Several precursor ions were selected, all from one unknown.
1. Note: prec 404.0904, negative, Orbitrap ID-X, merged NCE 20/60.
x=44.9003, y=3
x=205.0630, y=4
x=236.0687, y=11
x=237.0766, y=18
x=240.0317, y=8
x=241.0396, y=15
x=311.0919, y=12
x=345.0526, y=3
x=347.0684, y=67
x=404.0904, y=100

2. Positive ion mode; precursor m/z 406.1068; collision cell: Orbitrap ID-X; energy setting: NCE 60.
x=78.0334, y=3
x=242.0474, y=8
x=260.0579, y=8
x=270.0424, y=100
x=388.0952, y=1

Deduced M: 405.0977 from 404.0904 as [M-H]-, 405.0995 from 406.1068 as [M+H]+.
- Identify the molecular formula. C21H16ClN5O2
- What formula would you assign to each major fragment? from the [M-H]- precursor, 347.0684 C19H12ClN4O-; 345.0526 C19H10ClN4O-; 311.0919 C19H11N4O-; 237.0766 C13H9N4O-
- Which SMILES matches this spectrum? CNC(=O)c1cc(C(=O)c2ccc3nc(Nc4ccc(Cl)cc4)[nH]c3c2)ccn1
- Compound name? 4-{2-[(4-CHLOROPHENYL)AMINO]-1H-1,3-BENZODIAZOLE-5-CARBONYL}-N-METHYLPYRIDINE-2-CARBOXAMIDE
